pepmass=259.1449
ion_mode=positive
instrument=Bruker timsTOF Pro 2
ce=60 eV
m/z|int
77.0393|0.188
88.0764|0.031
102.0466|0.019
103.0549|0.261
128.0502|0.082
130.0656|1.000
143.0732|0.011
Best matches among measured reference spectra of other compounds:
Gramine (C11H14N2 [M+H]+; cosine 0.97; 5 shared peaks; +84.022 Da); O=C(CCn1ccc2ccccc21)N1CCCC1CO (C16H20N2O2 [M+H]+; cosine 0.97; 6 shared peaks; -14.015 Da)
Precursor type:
[M+H]+
exact_mass_neutral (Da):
258.1368
Composition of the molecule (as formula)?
C15H18N2O2
Which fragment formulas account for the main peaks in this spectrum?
130.0656 C9H8N+; 128.0502 C9H6N+; 88.0764 C4H10NO+; 77.0393 C6H5+
What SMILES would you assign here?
O=C(CCc1c[nH]c2ccccc12)N1CCOCC1
